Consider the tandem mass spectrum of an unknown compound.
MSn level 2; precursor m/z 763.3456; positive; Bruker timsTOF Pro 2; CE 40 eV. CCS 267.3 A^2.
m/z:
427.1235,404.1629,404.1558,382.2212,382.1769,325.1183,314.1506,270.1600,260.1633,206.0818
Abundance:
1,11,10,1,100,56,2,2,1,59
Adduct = [2M+H]+
Formula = C21H23N3O4
Smiles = O=C(NC1CC1)c1cccc(NC(=O)C2CCCN(C(=O)c3ccco3)C2)c1
